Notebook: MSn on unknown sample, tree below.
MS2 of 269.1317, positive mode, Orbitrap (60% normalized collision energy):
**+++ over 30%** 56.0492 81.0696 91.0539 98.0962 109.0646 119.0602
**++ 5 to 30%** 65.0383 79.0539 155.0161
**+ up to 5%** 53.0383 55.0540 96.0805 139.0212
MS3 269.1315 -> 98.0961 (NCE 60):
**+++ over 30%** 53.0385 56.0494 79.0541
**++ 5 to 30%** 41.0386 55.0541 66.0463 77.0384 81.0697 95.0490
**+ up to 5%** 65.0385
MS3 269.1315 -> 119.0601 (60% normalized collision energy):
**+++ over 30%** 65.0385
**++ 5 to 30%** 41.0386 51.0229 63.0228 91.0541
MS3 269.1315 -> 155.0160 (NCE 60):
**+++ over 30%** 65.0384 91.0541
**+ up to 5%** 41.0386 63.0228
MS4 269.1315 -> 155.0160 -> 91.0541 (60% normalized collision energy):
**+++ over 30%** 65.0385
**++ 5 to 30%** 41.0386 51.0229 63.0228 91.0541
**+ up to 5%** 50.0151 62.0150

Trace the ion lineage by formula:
C13H21N2O2S+ -(C7H9NO2S)-> C6H12N+
C13H21N2O2S+ -(C6H14N2)-> C7H7O2S+ -(O2S)-> C7H7+
Which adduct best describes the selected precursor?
[M+H]+
Suggest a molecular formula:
C13H20N2O2S
Proposed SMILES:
Cc1ccc(S(=O)(=O)NC2CCCCC2N)cc1
